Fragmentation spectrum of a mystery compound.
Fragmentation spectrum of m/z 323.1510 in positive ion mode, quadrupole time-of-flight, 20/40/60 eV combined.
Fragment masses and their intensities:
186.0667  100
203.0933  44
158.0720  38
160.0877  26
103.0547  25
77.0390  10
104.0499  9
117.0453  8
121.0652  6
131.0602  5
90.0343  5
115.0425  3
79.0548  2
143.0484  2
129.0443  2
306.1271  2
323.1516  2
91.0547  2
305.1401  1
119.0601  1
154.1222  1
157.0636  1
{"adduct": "[M+H]+", "neutral_mass": "322.1430", "precursor_ion": "C18H19N4O2+", "fragments": "203.0933 C10H11N4O+, 186.0667 C10H8N3O+, 160.0877 C9H10N3+, 158.0720 C9H8N3+, 121.0652 C8H9O+, 104.0499 C7H6N+, 103.0547 C8H7+, 77.0390 C6H5+", "diagnostic_ions": "77.0390 = phenyl", "formula": "C18H18N4O2", "rdbe": "12", "groups": "amide, alcohol, benzene ring", "name": "N-(2-hydroxy-1-phenylethyl)-4-(1-methyl-1H-1,2,4-triazol-3-yl)benzamide", "smiles": "Cn1cnc(-c2ccc(C(=O)NC(CO)c3ccccc3)cc2)n1"}
